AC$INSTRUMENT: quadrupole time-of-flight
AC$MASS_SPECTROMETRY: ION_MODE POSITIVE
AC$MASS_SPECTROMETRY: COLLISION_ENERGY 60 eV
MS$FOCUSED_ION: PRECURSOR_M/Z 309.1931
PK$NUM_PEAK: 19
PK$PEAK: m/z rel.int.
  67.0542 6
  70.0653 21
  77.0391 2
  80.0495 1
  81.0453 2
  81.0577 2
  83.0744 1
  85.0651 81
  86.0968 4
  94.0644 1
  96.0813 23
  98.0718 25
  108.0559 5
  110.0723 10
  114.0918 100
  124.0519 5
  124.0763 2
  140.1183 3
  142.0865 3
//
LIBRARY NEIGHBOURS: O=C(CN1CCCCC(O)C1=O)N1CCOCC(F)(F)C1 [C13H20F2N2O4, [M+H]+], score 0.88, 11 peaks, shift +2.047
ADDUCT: [M+H]+
FORMULA: C15H24N4O3
PRECURSOR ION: C15H25N4O3+
FRAGMENTS: 114.0918 C6H12NO+; 98.0718 C4H8N3+; 96.0813 C6H10N+; 85.0651 C5H9O+; 70.0653 C4H8N+
SMILES: Cc1cc(NC(=O)CN2CCCCC(O)C2=O)nn1C(C)C
